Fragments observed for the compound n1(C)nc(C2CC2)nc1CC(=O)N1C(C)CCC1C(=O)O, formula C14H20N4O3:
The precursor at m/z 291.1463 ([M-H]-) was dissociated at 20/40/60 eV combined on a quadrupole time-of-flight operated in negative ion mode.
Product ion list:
128.071 999
162.067 272
291.147 140
134.072 98
